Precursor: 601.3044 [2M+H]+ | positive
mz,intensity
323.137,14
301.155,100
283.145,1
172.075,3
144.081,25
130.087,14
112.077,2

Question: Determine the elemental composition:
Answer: C17H20N2O3
Question: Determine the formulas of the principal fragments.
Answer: 301.155 C17H21N2O3+; 172.075 C11H10NO+; 144.081 C10H10N+; 130.087 C6H12NO2+
Question: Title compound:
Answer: 1-[2-(4-methyl-1H-indol-3-yl)acetyl]piperidine-3-carboxylic acid
Question: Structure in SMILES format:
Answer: Cc1cccc2[nH]cc(CC(=O)N3CCCC(C(=O)O)C3)c12
Question: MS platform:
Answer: Bruker timsTOF Pro 2
Question: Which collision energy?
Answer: 20/40/60 eV combined
Question: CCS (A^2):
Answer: 224.5
